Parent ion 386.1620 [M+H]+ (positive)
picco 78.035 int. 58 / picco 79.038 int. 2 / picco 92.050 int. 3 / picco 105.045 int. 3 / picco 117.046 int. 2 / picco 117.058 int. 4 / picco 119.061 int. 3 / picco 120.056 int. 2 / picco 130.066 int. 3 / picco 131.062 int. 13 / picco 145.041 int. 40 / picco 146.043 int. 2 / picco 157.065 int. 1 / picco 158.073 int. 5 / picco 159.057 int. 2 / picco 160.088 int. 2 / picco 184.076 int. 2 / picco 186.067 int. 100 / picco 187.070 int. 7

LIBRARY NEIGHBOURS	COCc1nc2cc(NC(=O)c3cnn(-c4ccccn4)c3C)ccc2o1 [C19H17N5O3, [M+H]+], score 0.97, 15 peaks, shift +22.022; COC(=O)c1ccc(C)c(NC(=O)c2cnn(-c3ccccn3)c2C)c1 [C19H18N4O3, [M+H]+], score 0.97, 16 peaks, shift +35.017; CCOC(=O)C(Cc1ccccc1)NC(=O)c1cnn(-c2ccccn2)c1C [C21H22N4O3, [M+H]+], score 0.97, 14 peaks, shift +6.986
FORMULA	C22H19N5O2
FRAGMENTS	186.067 C10H8N3O+; 158.073 C9H8N3+; 92.050 C6H6N+; 78.035 C5H4N+
GROUPS	amide; benzene ring; pyridine; pyrazole
SMILES	Cc1ccc(Oc2ccc(NC(=O)c3cnn(-c4ccccn4)c3C)cc2)nc1
INSTRUMENT	Bruker timsTOF Pro 2
COLLISION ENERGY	60 eV
CCS	207.4
